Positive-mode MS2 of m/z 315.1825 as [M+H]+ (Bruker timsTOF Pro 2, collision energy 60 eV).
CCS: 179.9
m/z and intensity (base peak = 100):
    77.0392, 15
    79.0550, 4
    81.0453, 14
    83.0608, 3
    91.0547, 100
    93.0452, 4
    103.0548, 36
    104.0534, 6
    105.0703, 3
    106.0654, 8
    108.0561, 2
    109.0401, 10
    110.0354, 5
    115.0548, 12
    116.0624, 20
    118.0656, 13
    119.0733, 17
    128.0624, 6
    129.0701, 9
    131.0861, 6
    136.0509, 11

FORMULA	C17H22N4O2
SMILES	COCCn1cc(NC(=O)NCC2(c3ccccc3)CC2)cn1
